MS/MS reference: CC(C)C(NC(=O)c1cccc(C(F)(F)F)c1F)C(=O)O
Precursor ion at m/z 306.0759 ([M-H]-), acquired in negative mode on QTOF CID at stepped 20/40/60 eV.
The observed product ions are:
**dominant (over 30%)** 163.018 143.011 199.025 242.080 306.077
**intermediate (5 to 30%)** 145.027 92.996 262.086
**minor (up to 5%)** 182.061 142.051 116.996 258.075
CCS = 166.7
